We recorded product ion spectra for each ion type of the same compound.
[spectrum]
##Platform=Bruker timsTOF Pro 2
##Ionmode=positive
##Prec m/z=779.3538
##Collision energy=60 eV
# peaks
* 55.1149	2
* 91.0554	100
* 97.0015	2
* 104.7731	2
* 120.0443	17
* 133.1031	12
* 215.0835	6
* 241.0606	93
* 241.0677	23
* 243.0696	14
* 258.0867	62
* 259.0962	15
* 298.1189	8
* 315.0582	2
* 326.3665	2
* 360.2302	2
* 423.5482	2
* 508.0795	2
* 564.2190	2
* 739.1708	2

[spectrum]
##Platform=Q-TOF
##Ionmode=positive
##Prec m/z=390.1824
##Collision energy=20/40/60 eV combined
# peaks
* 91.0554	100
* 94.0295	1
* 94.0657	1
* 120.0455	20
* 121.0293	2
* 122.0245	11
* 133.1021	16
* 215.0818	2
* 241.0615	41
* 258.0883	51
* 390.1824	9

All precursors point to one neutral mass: 389.1733 from 779.3538 as [2M+H]+; 389.1751 from 390.1824 as [M+H]+.
{"formula": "C23H23N3O3", "fragments": "from the [M+H]+ precursor, 258.0883 C13H12N3O3+; 241.0615 C13H9N2O3+; 133.1021 C10H13+; 120.0455 C7H6NO+; 91.0554 C7H7+", "smiles": "N(C(=O)c1ccc(=O)[nH]c1)c1ccc(C(=O)NC(CCC)c2ccccc2)cc1"}
